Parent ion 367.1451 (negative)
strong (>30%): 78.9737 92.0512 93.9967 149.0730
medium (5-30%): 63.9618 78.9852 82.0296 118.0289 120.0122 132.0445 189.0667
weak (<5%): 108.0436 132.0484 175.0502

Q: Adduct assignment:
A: [M-H]-
Q: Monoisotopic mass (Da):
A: 368.1518
Q: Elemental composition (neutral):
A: C16H24N4O4S
Q: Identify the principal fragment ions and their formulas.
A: 149.0730 C8H9N2O-, 93.9967 CH4NO2S-, 92.0512 C6H6N-
Q: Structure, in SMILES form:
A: C1CCN(CC(=O)Nc2cccc(C(=O)NC)c2)CCN1S(C)(=O)=O
Q: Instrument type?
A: Bruker timsTOF Pro 2
Q: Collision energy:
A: 60 eV
Q: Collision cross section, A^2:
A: 189.1
